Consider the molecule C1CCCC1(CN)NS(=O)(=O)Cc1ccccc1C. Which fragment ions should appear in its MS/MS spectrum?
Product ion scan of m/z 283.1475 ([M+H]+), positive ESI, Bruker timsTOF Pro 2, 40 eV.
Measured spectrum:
105.0701 [100] "C8H9+"; 103.0543 [7] "C8H7+"; 98.0967 [11] "C6H12N+"; 81.0696 [11] "C6H9+"
79.0542 [7] "C6H7+"; 77.0383 [7] "C6H5+"
Collision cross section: 161.9
